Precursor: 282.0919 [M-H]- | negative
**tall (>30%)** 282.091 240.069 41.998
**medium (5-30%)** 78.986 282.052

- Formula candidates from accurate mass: C12H17N3O3S (+0.4 ppm), C10H11F2N7O (-0.5 ppm), C13H10FN7 (+3.5 ppm); 14 CHNOPSFCl formulas within 5 ppm
- What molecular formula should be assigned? C12H17N3O3S
- Major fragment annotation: 78.986 CH3O2S-; 41.998 CNO-
- What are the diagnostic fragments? 41.998 = cyanate
- What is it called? N-carbamimidoyl-3-methylsulfonyl-4-propan-2-ylbenzamide
- Assigned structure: CC(C)c1ccc(C(=O)N=C(N)N)cc1S(C)(=O)=O
- Which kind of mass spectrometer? Orbitrap ID-X
- Collision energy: NCE 20/30/60 merged
